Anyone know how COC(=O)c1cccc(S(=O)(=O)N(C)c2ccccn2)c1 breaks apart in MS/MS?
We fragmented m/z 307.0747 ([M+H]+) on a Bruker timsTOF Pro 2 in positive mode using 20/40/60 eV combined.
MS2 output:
+++ (30-100%): 79.0416 [C5H5N+]	80.0493 [C5H6N+]	107.0608 [C6H7N2+]	108.0684 [C6H8N2+]	307.0751 [C14H15N2O4S+]
++ (5-30%): 128.9740
+ (0-5%): 78.0338 [C5H4N+]	147.1172
